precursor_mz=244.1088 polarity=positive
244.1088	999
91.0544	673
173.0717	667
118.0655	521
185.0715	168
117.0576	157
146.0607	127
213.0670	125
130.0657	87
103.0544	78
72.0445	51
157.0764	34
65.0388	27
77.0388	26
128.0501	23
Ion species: [M+H]+. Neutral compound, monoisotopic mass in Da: 243.1008. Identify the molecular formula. C13H13N3O2. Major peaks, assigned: 213.0670 C12H9N2O2+, 185.0715 C11H9N2O+, 173.0717 C10H9N2O+, 157.0764 C10H9N2+, 72.0445 C3H6NO+. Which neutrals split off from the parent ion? CH5N (methylamine) to 213.0670. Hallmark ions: 77.0388 = phenyl. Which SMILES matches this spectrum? CNC(=O)Cn1cncc(-c2ccccc2)c1=O. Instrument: Bruker timsTOF Pro 2. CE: stepped 20/40/60 eV. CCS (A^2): 157.1.
